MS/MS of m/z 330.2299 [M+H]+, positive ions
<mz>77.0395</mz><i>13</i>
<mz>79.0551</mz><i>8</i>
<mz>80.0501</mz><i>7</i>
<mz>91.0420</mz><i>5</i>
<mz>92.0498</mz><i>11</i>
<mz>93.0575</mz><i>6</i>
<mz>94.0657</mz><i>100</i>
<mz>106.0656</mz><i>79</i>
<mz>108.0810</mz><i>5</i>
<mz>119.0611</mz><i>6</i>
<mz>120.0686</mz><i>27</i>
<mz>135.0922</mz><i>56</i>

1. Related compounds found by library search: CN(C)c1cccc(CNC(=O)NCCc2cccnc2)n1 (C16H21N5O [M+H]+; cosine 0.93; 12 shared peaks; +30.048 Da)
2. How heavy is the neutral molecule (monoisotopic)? 329.2216
3. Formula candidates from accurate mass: C15H28FN5O2 (-0.2 ppm), C16H32N3O2P (-1.8 ppm), C18H27N5O (+3.2 ppm), C18H35NS2 (+4.7 ppm), C17H31NO5 (+7.3 ppm); 10 CHNOPSFCl formulas within 10 ppm
4. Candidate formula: C18H27N5O
5. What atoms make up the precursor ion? C18H28N5O+
6. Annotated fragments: 135.0922 C8H11N2+; 106.0656 C7H8N+; 94.0657 C6H8N+
7. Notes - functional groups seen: secondary amine; pyridine; pyrazole
8. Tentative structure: C1CCC(CNCc2cccc(N(C)C)n2)C(c2ccnn2C)O1
9. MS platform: Bruker timsTOF Pro 2
10. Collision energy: 60 eV
